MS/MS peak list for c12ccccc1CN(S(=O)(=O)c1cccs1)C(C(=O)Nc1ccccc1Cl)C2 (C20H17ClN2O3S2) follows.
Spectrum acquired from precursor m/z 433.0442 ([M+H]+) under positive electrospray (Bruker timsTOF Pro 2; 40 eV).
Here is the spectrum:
98.9901 8; 130.0656 81; 132.0792 3; 146.9575 100; 214.0693 4; 278.0310 31
